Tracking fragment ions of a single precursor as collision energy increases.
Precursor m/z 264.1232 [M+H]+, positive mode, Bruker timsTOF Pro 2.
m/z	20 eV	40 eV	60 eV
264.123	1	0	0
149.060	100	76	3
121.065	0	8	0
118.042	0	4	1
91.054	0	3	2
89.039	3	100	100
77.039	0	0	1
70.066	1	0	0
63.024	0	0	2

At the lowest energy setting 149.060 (C9H9O2+) is the base peak; at the highest, 89.039 (C7H5+) is.
Question: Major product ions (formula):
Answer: 149.060 C9H9O2+; 89.039 C7H5+
Question: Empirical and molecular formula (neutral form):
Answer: C14H17NO4
Question: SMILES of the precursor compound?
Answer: COCc1ccc(C(=O)N2CCCC2C(=O)O)cc1
